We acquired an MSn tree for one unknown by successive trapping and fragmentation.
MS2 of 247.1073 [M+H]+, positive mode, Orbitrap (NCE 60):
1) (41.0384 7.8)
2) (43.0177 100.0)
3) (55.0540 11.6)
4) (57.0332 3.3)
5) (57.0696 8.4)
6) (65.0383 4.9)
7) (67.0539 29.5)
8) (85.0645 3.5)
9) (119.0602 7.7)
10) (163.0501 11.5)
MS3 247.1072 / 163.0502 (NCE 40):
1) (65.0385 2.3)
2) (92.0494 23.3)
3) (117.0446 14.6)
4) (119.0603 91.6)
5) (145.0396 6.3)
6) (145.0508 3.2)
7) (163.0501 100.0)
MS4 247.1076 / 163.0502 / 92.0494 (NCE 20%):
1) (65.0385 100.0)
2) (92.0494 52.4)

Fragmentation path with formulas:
C13H15N2O3+, minus C5H8O gives C8H7N2O2+
FORMULA: C13H14N2O3
SMILES: c1cc(C(=O)O)cc2ncn(CC3CCCO3)c12
